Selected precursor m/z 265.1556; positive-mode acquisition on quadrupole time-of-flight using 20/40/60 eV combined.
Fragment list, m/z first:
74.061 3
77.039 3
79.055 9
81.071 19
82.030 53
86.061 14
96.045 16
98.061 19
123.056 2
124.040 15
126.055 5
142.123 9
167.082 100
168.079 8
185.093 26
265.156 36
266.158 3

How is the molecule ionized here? [M+H]+. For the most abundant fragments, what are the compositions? 185.093 C8H13N2O3+, 167.082 C8H11N2O2+, 82.030 C4H4NO+. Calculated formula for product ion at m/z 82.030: C4H4NO+. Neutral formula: C14H20N2O3. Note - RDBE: 6. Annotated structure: Cc1cc(CC(=O)N2CCOCC2C2CCC2)on1.
